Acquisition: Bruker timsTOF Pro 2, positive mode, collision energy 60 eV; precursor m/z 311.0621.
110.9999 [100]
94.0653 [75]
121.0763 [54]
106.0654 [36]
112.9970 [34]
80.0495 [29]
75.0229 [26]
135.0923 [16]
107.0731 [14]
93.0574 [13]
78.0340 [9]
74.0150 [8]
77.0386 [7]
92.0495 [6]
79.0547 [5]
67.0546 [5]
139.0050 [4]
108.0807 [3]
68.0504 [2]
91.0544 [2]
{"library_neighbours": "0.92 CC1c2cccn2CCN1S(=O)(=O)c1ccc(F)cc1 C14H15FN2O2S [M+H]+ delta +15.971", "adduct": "[M+H]+", "formula": "C14H15ClN2O2S", "fragments": "121.0763 C7H9N2+; 110.9999 C6H4Cl+; 106.0654 C7H8N+; 94.0653 C6H8N+; 80.0495 C5H6N+", "smiles": "CC1c2cccn2CCN1S(=O)(=O)c1ccc(Cl)cc1"}
